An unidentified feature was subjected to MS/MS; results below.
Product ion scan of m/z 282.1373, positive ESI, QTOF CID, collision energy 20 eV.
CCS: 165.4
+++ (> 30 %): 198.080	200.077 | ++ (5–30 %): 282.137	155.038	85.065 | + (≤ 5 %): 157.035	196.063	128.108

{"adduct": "[M+H]+", "neutral_mass": "281.1295", "formula": "C14H20ClN3O", "groups": "amide, pyridine, piperazine, aryl chloride", "smiles": "CCCCC(=O)N1CCN(c2ccc(Cl)cn2)CC1"}
